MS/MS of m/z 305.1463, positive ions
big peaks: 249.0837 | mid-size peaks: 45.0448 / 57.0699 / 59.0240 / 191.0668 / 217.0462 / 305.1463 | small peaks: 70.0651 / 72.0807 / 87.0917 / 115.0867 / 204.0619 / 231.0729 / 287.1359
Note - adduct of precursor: [M+H]+
Molecular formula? C17H18F2N2O
Structure, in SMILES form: CCCCNNC(=O)c1ccc(-c2cccc(F)c2F)cc1
Which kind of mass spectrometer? Orbitrap ID-X
CE: NCE 30%
